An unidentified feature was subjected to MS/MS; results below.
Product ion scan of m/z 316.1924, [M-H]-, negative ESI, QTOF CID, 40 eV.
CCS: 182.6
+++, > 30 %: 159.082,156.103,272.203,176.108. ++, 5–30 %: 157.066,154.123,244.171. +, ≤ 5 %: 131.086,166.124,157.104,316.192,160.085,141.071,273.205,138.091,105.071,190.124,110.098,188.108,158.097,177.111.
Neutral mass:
317.1991
Which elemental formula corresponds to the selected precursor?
C19H26NO3-
What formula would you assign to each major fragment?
272.203 C18H26NO-; 176.108 C11H14NO-; 159.082 C11H11O-; 157.066 C11H9O-; 156.103 C8H14NO2-
Ion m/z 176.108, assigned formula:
C11H14NO-
Which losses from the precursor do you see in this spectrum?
CO2 (carbon dioxide) to 272.203
Elemental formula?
C19H27NO3
Degrees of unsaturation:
7
Please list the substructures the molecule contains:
carboxylic acid; amide; benzene ring
Proposed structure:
Cc1ccc(CCC(=O)N2CCCC(CC(=O)O)CC2)c(C)c1
